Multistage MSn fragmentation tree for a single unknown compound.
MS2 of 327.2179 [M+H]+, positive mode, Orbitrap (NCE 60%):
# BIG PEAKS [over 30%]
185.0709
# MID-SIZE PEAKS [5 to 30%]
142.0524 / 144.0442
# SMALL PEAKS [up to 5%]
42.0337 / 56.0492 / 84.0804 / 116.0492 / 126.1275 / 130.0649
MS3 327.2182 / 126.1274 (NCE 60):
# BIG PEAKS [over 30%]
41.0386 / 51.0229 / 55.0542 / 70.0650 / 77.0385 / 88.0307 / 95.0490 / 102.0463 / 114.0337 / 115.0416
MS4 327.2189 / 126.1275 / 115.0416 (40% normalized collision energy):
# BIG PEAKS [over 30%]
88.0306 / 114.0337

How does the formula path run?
C19H27N4O+, minus C11H11N3O gives C8H16N+
Question: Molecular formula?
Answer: C19H26N4O
Question: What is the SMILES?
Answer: CC(C)N1CCC(NC(=O)c2cn(C)nc2-c2ccccc2)CC1
